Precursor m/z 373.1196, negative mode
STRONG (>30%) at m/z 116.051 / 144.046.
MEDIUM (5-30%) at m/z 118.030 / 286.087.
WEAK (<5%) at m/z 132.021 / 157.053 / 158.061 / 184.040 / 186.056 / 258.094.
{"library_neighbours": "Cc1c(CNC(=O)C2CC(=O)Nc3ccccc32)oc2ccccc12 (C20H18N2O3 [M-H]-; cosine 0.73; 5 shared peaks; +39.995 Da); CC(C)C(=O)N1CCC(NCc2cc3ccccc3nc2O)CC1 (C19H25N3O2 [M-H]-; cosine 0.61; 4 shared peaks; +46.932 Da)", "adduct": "[M-H]-", "formula": "C22H18N2O4", "precursor_ion": "C22H17N2O4-", "fragments": "144.046 C9H6NO-; 116.051 C8H6N-", "rdbe": "15", "groups": "amide, methoxy, benzene ring, pyridine, furan", "smiles": "COc1ccc(C(NC(=O)c2cc(O)nc3ccccc23)c2ccco2)cc1", "instrument": "Bruker timsTOF Pro 2", "collision_energy": "60 eV", "ccs": "196.1"}
